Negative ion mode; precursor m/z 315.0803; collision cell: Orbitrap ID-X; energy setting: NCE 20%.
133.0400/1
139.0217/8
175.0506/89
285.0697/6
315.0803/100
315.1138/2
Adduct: [M-H]-
Neutral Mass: 316.0882
Formula: C16H16N2O3S
Groups: amide, benzene ring, thiophene
Smiles: CC(=O)Nc1cccc(NC(=O)c2cc3c(s2)CCOC3)c1
